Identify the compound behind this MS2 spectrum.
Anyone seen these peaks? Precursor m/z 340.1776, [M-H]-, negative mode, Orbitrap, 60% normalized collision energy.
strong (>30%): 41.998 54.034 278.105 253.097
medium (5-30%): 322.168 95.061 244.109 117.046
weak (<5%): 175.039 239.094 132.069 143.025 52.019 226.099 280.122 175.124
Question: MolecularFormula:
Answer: C18H23N5O2
Question: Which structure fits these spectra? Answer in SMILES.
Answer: Cc1cc(C(=O)Nc2ccc(C(N)=O)c(N3CCCCC3)c2)n(C)n1
